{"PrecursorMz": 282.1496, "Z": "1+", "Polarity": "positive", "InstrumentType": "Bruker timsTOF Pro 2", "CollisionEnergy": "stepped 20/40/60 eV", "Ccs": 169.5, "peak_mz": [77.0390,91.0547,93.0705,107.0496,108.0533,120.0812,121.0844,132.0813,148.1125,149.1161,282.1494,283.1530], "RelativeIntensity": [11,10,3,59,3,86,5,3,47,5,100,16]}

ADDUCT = [M+H]+
FORMULA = C18H19NO2
SMILES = Cc1ccc2c(c1)N(C(=O)Cc1ccc(O)cc1)CCC2
NAME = 2-(4-hydroxyphenyl)-1-(7-methyl-1,2,3,4-tetrahydroquinolin-1-yl)ethan-1-one
